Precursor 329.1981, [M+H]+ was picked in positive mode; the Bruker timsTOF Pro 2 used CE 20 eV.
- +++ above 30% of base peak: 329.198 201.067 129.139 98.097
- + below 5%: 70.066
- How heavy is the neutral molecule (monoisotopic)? 328.1899
- Which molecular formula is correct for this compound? C18H24N4O2
- Assign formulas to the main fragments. 201.067 C11H9N2O2+; 129.139 C7H17N2+; 98.097 C6H12N+
- What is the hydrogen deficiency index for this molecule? 9
- Please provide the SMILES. COc1ccc(-c2n[nH]cc2C(=O)N(C)C2CCN(C)CC2)cc1
